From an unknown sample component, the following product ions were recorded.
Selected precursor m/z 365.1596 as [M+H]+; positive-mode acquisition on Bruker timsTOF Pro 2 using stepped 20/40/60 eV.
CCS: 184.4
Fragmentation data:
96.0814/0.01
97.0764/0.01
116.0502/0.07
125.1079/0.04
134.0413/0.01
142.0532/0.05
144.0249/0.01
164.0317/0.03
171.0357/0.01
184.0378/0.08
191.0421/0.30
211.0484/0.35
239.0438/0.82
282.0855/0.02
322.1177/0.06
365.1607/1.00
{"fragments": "322.1177 C16H15F3N3O+, 239.0438 C11H6F3N2O+, 211.0484 C10H6F3N2+, 191.0421 C10H5F2N2+, 125.1079 C7H13N2+", "formula": "C18H19F3N4O", "groups": "amide; tertiary amine; benzene ring; piperazine; pyrrolidine; pyrazole; trifluoromethyl", "name": "1-(3-{octahydropyrrolo[1,2-a]pyrazine-2-carbonyl}phenyl)-5-(trifluoromethyl)-1H-pyrazole", "smiles": "C1CC2CN(C(=O)c3cccc(-n4nccc4C(F)(F)F)c3)CCN2C1"}
